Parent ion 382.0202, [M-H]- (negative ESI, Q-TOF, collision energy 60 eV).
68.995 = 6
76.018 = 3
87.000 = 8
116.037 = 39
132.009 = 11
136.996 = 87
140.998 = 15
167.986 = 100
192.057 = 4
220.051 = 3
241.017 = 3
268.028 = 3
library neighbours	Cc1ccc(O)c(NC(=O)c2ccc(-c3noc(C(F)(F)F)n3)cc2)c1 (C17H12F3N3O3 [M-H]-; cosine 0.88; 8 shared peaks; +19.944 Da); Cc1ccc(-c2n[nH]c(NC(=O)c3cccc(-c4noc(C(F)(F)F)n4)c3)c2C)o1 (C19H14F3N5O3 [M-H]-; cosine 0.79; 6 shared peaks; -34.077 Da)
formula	C16H9ClF3N3O3
smiles	O=C(Nc1cccc(Cl)c1O)c1ccc(-c2noc(C(F)(F)F)n2)cc1
